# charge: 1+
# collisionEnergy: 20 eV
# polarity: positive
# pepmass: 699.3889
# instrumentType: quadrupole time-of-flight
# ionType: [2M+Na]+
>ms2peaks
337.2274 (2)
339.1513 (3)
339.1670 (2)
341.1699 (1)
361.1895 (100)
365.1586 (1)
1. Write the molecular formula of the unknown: C21H26N2O2
2. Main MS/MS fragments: 361.1895 C21H26N2NaO2+
